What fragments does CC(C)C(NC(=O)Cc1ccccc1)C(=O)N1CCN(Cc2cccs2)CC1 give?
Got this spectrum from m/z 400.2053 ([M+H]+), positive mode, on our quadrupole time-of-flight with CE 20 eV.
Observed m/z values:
large, >30% at m/z 183.0956 [C9H15N2S+] 400.2067 [C22H30N3O2S+].
medium, 5-30% at m/z 190.1232 [C12H16NO+] 218.1185 [C13H16NO2+] 97.0115 [C5H5S+].
